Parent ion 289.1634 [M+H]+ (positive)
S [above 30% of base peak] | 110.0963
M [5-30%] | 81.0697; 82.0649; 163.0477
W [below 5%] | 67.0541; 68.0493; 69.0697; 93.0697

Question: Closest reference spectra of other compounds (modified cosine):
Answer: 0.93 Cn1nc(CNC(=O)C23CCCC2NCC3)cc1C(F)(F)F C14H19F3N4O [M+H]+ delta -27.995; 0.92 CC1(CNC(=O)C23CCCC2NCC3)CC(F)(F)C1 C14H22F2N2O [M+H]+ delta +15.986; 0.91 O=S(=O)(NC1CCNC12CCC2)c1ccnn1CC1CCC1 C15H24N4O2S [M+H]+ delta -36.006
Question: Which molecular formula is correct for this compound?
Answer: C13H19F3N4
Question: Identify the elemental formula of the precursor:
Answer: C13H20F3N4+
Question: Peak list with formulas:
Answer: 163.0477 C6H6F3N2+, 110.0963 C7H12N+, 93.0697 C7H9+, 82.0649 C5H8N+, 81.0697 C6H9+
Question: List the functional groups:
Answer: secondary amine, pyrrolidine, pyrazole, trifluoromethyl
Question: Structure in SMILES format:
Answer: Cn1nc(C(F)(F)F)cc1CNC1CCNC12CCC2
Question: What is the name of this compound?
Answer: N-{[1-methyl-3-(trifluoromethyl)-1H-pyrazol-5-yl]methyl}-5-azaspiro[3.4]octan-8-amine
Question: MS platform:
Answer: Orbitrap ID-X
Question: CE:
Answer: NCE 30%
